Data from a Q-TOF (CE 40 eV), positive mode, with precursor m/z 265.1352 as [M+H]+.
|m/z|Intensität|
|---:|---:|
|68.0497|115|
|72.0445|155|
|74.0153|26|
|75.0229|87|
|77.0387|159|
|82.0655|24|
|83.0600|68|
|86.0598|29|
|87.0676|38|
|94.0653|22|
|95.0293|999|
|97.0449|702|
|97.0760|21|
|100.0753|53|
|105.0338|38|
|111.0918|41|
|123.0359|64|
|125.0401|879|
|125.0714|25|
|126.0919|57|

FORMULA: C14H17FN2O2
GROUPS: amide; nitrile; benzene ring; aryl fluoride
SMILES: CCN(CC(C)C#N)C(=O)COc1ccc(F)cc1
